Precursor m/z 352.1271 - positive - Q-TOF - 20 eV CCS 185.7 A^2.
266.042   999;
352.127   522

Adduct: [M+H]+
Formula: C17H16F3N3O2
Smiles: NC1CCN(C(=O)c2ccc(Oc3ccc(C(F)(F)F)cn3)cc2)C1
